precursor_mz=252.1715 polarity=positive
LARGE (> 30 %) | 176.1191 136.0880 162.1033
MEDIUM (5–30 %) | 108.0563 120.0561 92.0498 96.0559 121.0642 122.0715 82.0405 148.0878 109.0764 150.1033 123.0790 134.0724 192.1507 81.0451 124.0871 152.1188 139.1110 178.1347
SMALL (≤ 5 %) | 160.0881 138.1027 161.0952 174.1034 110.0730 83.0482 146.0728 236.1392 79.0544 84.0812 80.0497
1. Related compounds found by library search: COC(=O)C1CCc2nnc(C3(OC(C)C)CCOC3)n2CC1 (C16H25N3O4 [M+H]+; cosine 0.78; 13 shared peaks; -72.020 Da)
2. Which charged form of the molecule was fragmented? [M+H]+
3. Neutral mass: 251.1634
4. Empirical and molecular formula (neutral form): C13H21N3O2
5. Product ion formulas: 176.1191 C10H14N3+; 162.1033 C9H12N3+; 136.0880 C7H10N3+
6. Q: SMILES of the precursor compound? COC(=O)C1CCc2nnc(C(C)(C)C)n2CC1
7. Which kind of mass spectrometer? Bruker timsTOF Pro 2
8. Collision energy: 60 eV
9. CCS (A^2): 157.3
